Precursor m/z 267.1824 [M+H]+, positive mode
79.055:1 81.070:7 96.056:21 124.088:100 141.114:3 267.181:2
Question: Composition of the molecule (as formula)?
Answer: C13H22N4O2
Question: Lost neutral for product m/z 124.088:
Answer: C7H13NO2
Question: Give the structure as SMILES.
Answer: CCn1nc(C)c(CNC(=O)C(C)(O)C2CCC2)n1
Question: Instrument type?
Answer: Bruker timsTOF Pro 2
Question: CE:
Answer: stepped 20/40/60 eV
Question: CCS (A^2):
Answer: 163.4
